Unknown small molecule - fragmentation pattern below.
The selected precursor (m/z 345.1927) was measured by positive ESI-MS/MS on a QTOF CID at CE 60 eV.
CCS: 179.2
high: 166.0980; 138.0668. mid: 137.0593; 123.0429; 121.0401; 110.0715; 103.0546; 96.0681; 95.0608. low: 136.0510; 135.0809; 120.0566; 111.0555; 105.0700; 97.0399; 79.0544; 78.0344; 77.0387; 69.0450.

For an [M+H]+ ion, the uncharged species has mass 345.1927 - 1.0073 = 344.1854 Da.
Of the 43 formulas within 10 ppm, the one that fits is C18H24N4O3 (+1.7 ppm, RDBE 9).
Fragments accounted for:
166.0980 C8H12N3O+, loss of C10H13NO2
138.0668 C6H8N3O+, loss of C12H17NO2
121.0401 C6H5N2O+, loss of C12H20N2O2
103.0546 C8H7+, loss of C10H18N4O3
95.0608 C5H7N2+, loss of C13H18N2O3
Identified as CCn1nc(C)c(NC(=O)NC2COc3c(cccc3OC)C2)c1C (molecular formula C18H24N4O3).
